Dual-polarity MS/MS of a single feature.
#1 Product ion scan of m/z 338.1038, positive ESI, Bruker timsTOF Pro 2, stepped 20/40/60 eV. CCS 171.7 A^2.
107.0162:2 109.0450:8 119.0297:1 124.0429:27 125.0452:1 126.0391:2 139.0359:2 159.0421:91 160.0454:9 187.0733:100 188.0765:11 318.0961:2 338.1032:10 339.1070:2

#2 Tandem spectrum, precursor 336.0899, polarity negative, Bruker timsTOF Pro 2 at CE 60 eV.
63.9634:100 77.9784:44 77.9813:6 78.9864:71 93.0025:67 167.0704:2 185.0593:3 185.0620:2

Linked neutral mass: 337.0965 from 338.1038 as [M+H]+; 337.0972 from 336.0899 as [M-H]-
formula	C14H18F3NO3S
fragments	from the [M+H]+ precursor, 187.0733 C10H10F3+; 124.0429 C3H10NO2S+; 109.0450 C7H6F+
name	N-(2-methanesulfonylethyl)-2-methyl-2-[3-(trifluoromethyl)phenyl]propanamide
smiles	C(=O)(NCCS(C)(=O)=O)C(C)(C)c1cccc(C(F)(F)F)c1
